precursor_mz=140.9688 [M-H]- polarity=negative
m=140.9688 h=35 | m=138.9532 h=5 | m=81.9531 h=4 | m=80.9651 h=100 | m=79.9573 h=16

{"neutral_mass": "141.9758", "formula": "C2H6O3S2", "precursor_ion": "C2H5O3S2-", "groups": "sulfonic acid; thiol", "name": "2-Mercaptoethanesulfonic acid", "smiles": "O=S(=O)(O)CCS", "instrument": "Orbitrap ID-X", "collision_energy": "20% (normalized)"}
